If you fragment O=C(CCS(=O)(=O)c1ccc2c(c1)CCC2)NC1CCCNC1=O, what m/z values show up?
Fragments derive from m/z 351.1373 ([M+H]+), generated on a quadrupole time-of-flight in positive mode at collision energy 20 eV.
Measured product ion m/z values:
70.0653; 3 "C4H8N+" / 115.0870; 57 "C5H11N2O+" / 151.0866; 12 "C8H11N2O+" / 165.0374; 47 "C9H9OS+" / 167.0342; 3 / 169.0974; 23 "C8H13N2O2+" / 237.0583; 19 "C12H13O3S+" / 333.1271; 12 "C17H21N2O3S+" / 351.1378; 100 "C17H23N2O4S+"
CCS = 183.6
